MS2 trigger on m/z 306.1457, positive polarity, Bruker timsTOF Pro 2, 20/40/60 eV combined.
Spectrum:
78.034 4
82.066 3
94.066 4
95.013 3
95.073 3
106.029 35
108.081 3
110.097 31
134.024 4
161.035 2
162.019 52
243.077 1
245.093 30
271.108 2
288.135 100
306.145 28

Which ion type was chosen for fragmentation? [M+H]+. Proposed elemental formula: C15H19N3O4. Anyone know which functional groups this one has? amide; alcohol; tertiary amine; piperidine; furan. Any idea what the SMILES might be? c1ccoc1-c1ocnc1C(=O)NCC1(O)CCN(C)CC1.
